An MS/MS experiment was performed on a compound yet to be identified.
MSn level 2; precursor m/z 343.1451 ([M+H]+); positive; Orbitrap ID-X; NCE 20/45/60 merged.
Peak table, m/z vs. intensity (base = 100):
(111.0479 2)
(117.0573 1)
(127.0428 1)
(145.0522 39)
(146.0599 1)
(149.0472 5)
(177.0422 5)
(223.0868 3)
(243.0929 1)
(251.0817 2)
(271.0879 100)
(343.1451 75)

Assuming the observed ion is [M+H]+, M is 343.1451 - 1.0073 = 342.1378 Da.
Taking C19H19FN2O3 from the 33 candidates at 5 ppm (-0.4 ppm error, RDBE 11).
Can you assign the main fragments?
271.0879 C15H12FN2O2+, loss of C4H8O
223.0868 C14H11N2O+, loss of C5H9FO2
145.0522 C9H7NO+, loss of C10H13FNO2
Substructures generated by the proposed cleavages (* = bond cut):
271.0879 *Oc1ccc2c(Oc3ccc(N)cc3F)ccnc2c1
Identity: 1-((4-(4-amino-2-fluorophenoxy)quinolin-7-yl)oxy)-2-methylpropan-2-ol, C19H19FN2O3, structure CC(C)(O)COc1ccc2c(Oc3ccc(N)cc3F)ccnc2c1.
